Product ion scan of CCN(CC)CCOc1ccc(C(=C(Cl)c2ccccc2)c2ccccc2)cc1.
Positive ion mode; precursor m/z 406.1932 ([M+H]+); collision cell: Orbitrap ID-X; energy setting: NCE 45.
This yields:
100.1117 / 1000 <C6H14N+>
86.0960 / 51 <C5H12N+>
72.0804 / 375 <C4H10N+>
58.0648 / 387 <C3H8N+>
44.0493 / 148 <C2H6N+>
